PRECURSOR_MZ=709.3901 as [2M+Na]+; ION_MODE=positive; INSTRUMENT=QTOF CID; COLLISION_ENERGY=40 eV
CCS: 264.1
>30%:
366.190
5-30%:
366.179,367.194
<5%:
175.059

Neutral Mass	343.2008
Formula	C18H25N5O2
Fragments	366.190 C18H25N5NaO2+
Groups	urea; benzene ring; morpholine
Smiles	CCn1cnnc1CNC(=O)N1CCOC(CCc2ccccc2)C1
Name	N-[(4-ethyl-4H-1,2,4-triazol-3-yl)methyl]-2-(2-phenylethyl)morpholine-4-carboxamide
